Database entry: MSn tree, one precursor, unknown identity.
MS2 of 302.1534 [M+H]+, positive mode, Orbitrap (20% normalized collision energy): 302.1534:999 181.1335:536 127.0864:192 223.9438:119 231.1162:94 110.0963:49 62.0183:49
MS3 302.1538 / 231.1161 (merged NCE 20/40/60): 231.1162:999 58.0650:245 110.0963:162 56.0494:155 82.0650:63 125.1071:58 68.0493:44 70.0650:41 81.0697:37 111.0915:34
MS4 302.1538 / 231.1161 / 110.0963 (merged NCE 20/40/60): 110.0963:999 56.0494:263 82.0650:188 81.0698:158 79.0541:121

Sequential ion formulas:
C13H24N3O3S+, minus C3H5NO gives C10H19N2O2S+, minus C3H7NO2S gives C7H12N+
Formula	C13H23N3O3S
Smiles	CN1CCC(N2CCC(NS(=O)(=O)C3CC3)CC2)C1=O
Name	N-[1-(1-methyl-2-oxopyrrolidin-3-yl)piperidin-4-yl]cyclopropanesulfonamide
